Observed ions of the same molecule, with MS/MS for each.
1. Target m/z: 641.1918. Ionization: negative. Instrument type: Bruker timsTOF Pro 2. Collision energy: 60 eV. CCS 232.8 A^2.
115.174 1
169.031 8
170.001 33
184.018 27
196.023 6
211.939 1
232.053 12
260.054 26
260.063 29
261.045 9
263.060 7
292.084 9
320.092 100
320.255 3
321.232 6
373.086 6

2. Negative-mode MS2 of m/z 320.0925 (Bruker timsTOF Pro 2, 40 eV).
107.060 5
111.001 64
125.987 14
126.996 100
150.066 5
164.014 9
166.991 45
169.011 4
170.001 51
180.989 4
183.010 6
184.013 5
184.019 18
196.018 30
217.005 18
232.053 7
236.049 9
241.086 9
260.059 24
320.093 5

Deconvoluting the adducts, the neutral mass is 321.0995 from 641.1918 as [2M-H]-; 321.0998 from 320.0925 as [M-H]-.
{"formula": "C14H16ClN5O2", "fragments": "from the [2M-H]- precursor, 320.092 C14H15ClN5O2-; 232.053 C13H11ClNO-; 184.018 C8H7ClNO2-", "name": "1-(5-chloro-2-methoxybenzoyl)-3-(1H-1,2,3,4-tetrazol-5-yl)piperidine", "smiles": "COc1ccc(Cl)cc1C(=O)N1CCCC(c2nnn[nH]2)C1"}
